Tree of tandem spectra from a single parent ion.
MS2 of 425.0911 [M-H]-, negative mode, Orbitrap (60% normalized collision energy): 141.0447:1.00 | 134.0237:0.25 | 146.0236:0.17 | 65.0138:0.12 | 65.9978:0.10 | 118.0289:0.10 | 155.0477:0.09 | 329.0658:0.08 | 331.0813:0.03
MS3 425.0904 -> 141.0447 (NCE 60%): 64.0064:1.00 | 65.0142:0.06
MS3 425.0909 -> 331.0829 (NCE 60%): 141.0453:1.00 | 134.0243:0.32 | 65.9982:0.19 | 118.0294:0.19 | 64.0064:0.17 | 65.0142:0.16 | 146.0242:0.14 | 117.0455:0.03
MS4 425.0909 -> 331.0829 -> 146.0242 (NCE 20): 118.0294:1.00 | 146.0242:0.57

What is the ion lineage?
C20H17N4O5S- -(C2H6O2S)-> C18H11N4O3-
{"formula": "C20H18N4O5S", "smiles": "COc1cccc(-c2nc3c(c(S(C)(=O)=O)nn3-c3ccccc3)c(=O)[nH]2)c1OC"}
